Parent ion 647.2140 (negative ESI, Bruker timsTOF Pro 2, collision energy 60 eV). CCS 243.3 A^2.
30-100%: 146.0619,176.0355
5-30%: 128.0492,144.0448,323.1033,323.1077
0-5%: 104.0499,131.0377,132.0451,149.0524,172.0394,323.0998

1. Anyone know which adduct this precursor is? [2M-H]-
2. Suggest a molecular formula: C18H16N2O4
3. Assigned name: 4-{[(2-oxo-1,2,3,4-tetrahydroquinolin-4-yl)formamido]methyl}benzoic acid
4. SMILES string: O=C1CC(C(=O)NCc2ccc(C(=O)O)cc2)c2ccccc2N1
